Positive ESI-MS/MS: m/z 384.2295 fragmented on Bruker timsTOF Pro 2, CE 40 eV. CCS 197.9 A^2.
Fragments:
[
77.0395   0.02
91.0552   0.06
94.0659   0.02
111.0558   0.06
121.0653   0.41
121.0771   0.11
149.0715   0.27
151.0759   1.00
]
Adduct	[M+H]+
Neutral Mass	383.2209
Diagnostic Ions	121.0653 = methoxybenzyl; 91.0552 = benzyl/tropylium; 77.0395 = phenyl
Formula	C22H29N3O3
Rdbe	10
Groups	amide, methoxy, benzene ring, pyrazole
Smiles	COc1ccc(CN(CC2CCC2)C(=O)C2CC2c2cnn(C)c2)c(OC)c1
